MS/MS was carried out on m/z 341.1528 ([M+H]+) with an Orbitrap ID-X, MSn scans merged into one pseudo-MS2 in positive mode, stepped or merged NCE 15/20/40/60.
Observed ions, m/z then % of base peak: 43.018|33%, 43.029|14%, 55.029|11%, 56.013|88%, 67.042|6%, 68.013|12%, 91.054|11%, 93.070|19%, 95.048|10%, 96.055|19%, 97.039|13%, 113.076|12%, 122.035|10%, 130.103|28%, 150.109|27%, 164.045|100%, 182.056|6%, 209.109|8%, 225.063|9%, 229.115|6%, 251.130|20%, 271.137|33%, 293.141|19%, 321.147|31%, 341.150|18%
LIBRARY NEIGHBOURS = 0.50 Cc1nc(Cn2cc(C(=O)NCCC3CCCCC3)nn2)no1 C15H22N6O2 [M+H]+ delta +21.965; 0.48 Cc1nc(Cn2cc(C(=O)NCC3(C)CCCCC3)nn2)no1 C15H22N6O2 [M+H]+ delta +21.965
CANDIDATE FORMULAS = C14H18F2N6O2 (-1.2 ppm), C14H26FO6P (+1.2 ppm), C16H21F5O2 (-1.9 ppm), C17H25O5P (+4.6 ppm); 30 CHNOPSFCl formulas within 5 ppm
FORMULA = C14H18F2N6O2
SMILES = Cc1nc(Cn2cc(C(=O)NCC3CCC(F)(F)CC3)nn2)no1
